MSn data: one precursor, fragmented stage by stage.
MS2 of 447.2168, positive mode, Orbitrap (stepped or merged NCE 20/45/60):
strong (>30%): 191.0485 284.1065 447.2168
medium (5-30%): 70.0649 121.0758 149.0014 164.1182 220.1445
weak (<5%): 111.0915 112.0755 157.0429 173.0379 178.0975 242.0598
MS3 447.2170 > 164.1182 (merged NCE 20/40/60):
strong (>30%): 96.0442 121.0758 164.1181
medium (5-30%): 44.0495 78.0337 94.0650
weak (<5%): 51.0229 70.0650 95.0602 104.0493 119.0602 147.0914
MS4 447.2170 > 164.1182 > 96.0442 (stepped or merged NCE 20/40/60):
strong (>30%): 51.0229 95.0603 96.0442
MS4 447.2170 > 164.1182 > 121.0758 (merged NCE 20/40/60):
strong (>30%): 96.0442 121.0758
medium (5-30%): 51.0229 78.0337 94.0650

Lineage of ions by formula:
C21H31N6O3S+ -(C12H17N3O3S)-> C9H14N3+ -(C2H5N)-> C7H9N2+
Question: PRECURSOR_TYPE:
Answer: [M+H]+
Question: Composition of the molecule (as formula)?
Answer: C21H30N6O3S
Question: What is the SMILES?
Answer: CC(C)n1cnc(S(=O)(=O)N2CCCC(C(=O)N3CCN(c4ccccn4)CC3)C2)c1
Question: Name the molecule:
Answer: 1-(1-{[1-(PROPAN-2-YL)-1H-IMIDAZOL-4-YL]SULFONYL}PIPERIDINE-3-CARBONYL)-4-(PYRIDIN-2-YL)PIPERAZINE
